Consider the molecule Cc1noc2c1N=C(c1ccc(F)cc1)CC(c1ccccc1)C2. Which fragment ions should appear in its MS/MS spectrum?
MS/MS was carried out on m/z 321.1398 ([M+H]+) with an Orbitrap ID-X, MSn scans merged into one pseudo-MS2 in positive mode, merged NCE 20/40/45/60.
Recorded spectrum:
51.023: 7; 63.023: 3; 65.039: 4; 77.038: 10 "C6H5+"; 89.038: 4 "C7H5+"; 91.054: 10 "C7H7+"; 95.049: 6; 103.054: 16 "C8H7+"; 109.044: 6 "C7H6F+"; 115.054: 20 "C9H7+"; 121.044: 8 "C8H6F+"; 129.070: 4 "C10H9+"; 131.049: 13; 133.045: 13 "C9H6F+"; 160.056: 3 "C10H7FN+"; 229.077: 17 "C13H10FN2O+"; 235.092: 3; 252.118: 4; 262.103: 3; 321.140: 100 "C20H18FN2O+"
